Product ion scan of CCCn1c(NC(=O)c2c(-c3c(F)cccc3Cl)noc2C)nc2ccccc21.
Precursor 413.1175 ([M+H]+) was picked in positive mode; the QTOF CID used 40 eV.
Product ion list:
134.071/4
160.051/8
176.119/28
177.115/5
195.996/100
202.098/20
360.138/5
